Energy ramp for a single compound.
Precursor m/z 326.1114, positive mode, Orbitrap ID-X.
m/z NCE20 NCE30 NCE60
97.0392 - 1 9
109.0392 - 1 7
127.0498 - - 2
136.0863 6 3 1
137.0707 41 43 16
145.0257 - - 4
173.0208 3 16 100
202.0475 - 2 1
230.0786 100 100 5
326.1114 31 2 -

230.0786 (C11H11F3NO+) rules the low-energy spectrum, and 173.0208 (C8H4F3O+) rules the high-energy one.
ADDUCT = [M+H]+
FRAGMENTS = 230.0786 C11H11F3NO+; 173.0208 C8H4F3O+; 137.0707 C7H9N2O+
FORMULA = C15H14F3N3O2
SMILES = O=C(NCCCn1ncccc1=O)c1ccc(C(F)(F)F)cc1
